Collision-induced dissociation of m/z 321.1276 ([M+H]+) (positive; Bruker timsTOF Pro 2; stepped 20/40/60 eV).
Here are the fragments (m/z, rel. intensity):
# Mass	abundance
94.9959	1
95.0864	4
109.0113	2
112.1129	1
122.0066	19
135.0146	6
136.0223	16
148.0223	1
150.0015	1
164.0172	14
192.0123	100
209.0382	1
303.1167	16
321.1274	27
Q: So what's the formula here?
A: C16H20N2O3S
Q: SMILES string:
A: CC1(C)CCC(CNC(=O)c2ccc3c(c2)SCC(=O)N3)O1
